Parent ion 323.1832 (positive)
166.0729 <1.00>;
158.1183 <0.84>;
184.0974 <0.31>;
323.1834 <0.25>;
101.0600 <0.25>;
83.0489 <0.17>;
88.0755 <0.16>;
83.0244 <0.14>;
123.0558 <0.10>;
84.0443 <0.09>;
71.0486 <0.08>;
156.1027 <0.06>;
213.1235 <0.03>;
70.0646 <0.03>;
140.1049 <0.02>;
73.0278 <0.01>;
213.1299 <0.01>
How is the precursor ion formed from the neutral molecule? [M+H]+
Which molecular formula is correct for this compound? C14H22N6O3
Suggested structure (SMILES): CC1CN(C(=O)NCc2nnnn2C2CC2)CC2(CCOC2)O1
Name: N-[(1-cyclopropyl-1H-1,2,3,4-tetrazol-5-yl)methyl]-7-methyl-2,6-dioxa-9-azaspiro[4.5]decane-9-carboxamide
MS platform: Bruker timsTOF Pro 2
Energy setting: 20/40/60 eV combined
Collision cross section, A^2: 179.4
